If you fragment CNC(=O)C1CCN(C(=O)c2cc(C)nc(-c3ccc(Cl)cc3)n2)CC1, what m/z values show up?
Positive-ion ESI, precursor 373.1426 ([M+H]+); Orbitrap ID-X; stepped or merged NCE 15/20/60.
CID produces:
LARGE (>30%): [138.0103 203.0369 [C11H8ClN2+] 373.1420 [C19H22ClN4O2+]]
MEDIUM (5-30%): [66.0337 [C4H4N+] 82.0650 [C5H8N+] 125.1071 [C7H13N2+] 162.0103]
SMALL (<5%): [67.0541 [C5H7+] 94.0650 [C6H8N+] 205.0526 [C11H10ClN2+] 260.0583 [C13H11ClN3O+] 314.1055 [C17H17ClN3O+] 342.1001 [C18H17ClN3O2+]]
